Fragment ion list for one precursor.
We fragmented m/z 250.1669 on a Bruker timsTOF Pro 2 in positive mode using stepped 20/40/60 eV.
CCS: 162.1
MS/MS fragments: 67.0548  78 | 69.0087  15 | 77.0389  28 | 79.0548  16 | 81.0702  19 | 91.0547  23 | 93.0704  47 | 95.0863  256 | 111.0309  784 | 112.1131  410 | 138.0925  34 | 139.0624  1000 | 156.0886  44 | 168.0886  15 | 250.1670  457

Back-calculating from [M+H]+, 250.1669 - 1.0073 yields a neutral mass of 249.1596 Da.
Neutral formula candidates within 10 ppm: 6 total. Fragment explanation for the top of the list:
C12H19N5O +2.7 ppm, 100%
C12H27NS2 +4.5 ppm, 80%
C11H23NO5 +8.0 ppm, 80%
m/z 156.0886 unexplained by C12H27NS2; explained by C12H19N5O as C5H10N5O+.
Scoring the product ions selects C12H19N5O (mass error +2.7 ppm, RDBE 6).
How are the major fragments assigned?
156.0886 C5H10N5O+, loss of C7H10
139.0624 C5H7N4O+, loss of C7H13N
138.0925 C8H12NO+, loss of C4H8N4
112.1131 C7H14N+, loss of C5H6N4O
111.0309 C3H3N4O+, loss of C9H17N
95.0863 C7H11+, loss of C5H9N5O
93.0704 C7H9+, loss of C5H11N5O
67.0548 C5H7+, loss of C7H13N5O
Here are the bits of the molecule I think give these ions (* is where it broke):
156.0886 *N(*)C(=O)Nc1cn(CC)nn1
139.0624 *C(=O)Nc1cn(CC)nn1
138.0925 *C(=O)N1CC2(CCCC2)C1
112.1131 *N1CC2(CCCC2)C1
Formula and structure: C12H19N5O; CCn1cc(NC(=O)N2CC3(CCCC3)C2)nn1
